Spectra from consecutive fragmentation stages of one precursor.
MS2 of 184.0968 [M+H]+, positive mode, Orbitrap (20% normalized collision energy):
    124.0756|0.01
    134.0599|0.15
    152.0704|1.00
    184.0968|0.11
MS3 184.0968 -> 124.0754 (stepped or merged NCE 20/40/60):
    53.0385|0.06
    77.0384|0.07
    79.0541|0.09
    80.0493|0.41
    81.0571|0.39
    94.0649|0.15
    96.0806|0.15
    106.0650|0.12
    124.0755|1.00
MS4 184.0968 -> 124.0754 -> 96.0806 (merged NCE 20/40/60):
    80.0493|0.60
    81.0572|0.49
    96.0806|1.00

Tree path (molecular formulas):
C9H14NO3+ -(C2H4O2)-> C7H10NO+ -(CO)-> C6H10N+
1. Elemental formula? C9H13NO3
2. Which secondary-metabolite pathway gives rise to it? Alkaloids; Nicotinic acid alkaloids
3. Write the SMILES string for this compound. Cc1ncc(CO)c(COC)c1O
4. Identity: Ginkgotoxin
